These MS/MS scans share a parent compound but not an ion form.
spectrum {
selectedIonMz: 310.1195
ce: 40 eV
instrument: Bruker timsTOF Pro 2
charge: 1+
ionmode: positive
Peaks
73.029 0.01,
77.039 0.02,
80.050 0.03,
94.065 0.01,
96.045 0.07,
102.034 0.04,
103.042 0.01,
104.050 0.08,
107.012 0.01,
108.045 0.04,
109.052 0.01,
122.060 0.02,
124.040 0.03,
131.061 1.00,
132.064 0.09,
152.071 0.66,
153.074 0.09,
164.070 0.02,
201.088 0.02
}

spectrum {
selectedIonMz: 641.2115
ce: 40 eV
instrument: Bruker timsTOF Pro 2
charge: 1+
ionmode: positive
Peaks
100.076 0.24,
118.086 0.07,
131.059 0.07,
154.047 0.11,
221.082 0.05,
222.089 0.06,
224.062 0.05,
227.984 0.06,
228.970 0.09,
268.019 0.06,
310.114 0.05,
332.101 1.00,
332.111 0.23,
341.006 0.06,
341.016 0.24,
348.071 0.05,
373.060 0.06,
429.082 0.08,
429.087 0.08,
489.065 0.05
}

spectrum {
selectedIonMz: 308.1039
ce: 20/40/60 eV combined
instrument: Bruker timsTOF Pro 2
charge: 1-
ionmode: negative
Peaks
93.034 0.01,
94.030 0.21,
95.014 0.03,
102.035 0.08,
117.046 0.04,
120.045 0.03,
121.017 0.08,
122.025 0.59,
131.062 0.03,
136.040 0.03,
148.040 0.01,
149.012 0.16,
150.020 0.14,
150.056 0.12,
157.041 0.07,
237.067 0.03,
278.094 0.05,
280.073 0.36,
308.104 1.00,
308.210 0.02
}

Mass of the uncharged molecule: 309.1122 from 310.1195 as [M+H]+; 309.1111 from 641.2115 as [2M+Na]+; 309.1112 from 308.1039 as [M-H]-.
- Neutral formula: C17H15N3O3
- Which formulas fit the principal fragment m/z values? from the [2M+Na]+ precursor, 332.101 C17H15N3NaO3+
- What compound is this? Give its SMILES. N#Cc1cccc(NCC(=O)Nc2ccc3c(c2)OCCO3)c1
